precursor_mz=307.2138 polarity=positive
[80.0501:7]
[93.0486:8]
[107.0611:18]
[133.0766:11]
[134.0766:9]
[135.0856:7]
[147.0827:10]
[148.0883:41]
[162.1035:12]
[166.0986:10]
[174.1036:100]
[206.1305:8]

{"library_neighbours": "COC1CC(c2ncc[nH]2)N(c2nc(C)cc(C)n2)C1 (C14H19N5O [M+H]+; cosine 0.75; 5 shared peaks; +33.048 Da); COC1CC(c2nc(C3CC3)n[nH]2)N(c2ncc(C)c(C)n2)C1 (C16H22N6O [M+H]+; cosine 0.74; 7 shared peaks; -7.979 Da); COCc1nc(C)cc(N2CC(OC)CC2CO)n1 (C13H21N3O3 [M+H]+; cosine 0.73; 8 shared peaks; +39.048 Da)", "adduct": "[M+H]+", "candidate_formulas": "C13H27FN4O3 (-0.6 ppm), C15H31ClN2O2 (-2.9 ppm), C16H26N4O2 (+3.1 ppm); 11 CHNOPSFCl formulas within 10 ppm", "formula": "C16H26N4O2", "precursor_ion": "C16H27N4O2+", "fragments": "206.1305 C11H16N3O+, 174.1036 C10H12N3+, 166.0986 C8H12N3O+, 162.1035 C9H12N3+, 148.0883 C8H10N3+, 133.0766 C8H9N2+, 107.0611 C6H7N2+, 80.0501 C5H6N+", "smiles": "COCc1nc(C)cc(N2CCN(CC(O)C3CC3)CC2)n1", "instrument": "Bruker timsTOF Pro 2", "collision_energy": "60 eV", "ccs": "182.7"}
